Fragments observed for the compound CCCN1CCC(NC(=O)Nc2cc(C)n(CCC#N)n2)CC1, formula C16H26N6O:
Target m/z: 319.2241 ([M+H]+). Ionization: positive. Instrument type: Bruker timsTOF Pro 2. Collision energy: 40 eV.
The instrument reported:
124.0514 100 (C5H6N3O+); 126.1284 71 (C8H16N+); 169.1343 49 (C9H17N2O+); 177.0778 40 (C8H9N4O+); 151.0986 10 (C7H11N4+); 98.0720 9 (C4H8N3+); 84.0817 7 (C5H10N+); 143.1553 6 (C8H19N2+)
